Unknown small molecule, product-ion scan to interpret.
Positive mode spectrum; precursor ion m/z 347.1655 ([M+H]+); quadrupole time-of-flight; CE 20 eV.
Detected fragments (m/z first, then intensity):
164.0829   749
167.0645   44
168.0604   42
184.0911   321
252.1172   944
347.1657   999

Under [M+H]+, neutral M equals 347.1655 - 1.0073 = 346.1582 Da.
59 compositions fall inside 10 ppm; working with C16H22N6OS (+1.9 ppm; RDBE 9).
Explained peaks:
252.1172 C12H18N3OS+, loss of C4H5N3
184.0911 C8H14N3S+, loss of C8H9N3O
168.0604 C7H10N3S+, loss of C9H13N3O
167.0645 C8H11N2S+, loss of C8H12N4O
164.0829 C8H10N3O+, loss of C8H13N3S
Candidate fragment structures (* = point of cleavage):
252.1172 *CCCC(=O)N1CCN(c2nc(C)cs2)CC1
184.0911 *N1CCN(c2nc(C)cs2)CC1
168.0604 *c1csc(N2CCN(*)CC2)n1
167.0645 *CCN(CC*)c1nc(C)cs1
Answer: C16H22N6OS, Cc1csc(N2CCN(C(=O)CCCNc3ncccn3)CC2)n1
